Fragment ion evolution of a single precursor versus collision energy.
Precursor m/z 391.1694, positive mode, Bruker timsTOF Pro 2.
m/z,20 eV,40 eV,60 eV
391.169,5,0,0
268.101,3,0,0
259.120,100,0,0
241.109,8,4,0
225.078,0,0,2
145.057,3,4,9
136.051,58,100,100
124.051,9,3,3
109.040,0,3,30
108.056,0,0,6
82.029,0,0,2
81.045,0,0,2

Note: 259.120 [C13H15N4O2+] is the top peak at low CE, replaced by 136.051 [C6H6N3O+] once the energy is high.
What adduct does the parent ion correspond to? [M+H]+
Deduce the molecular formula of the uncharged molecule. C18H20F2N6O2
Inferred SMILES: COc1ccccc1NC(=O)c1c(C)n[nH]c1NCc1cnn(CC(F)F)c1
